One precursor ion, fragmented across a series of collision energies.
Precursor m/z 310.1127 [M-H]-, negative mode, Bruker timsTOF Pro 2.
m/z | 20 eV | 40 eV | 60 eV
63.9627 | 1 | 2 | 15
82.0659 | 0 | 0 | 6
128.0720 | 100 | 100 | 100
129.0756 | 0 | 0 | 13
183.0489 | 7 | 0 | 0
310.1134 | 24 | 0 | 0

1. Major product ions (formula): 128.0720 C6H10NO2-, 63.9627 O2S-
2. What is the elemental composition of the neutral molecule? C15H21NO4S
3. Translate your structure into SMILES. O=S(=O)(Cc1ccc(CC)cc1)N1C(C)CCC1C(=O)O
